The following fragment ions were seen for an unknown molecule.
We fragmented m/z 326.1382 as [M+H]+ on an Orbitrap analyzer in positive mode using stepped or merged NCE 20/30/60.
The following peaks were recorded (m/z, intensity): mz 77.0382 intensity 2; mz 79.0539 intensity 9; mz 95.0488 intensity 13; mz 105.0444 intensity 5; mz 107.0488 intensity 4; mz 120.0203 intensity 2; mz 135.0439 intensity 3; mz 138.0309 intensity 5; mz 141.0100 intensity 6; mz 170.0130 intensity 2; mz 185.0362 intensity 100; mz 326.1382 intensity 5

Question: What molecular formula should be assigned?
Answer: C14H20ClN5O2
Question: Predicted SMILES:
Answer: C(C)CCn1nnnc1NCc1cc(Cl)c(OC)c(OC)c1
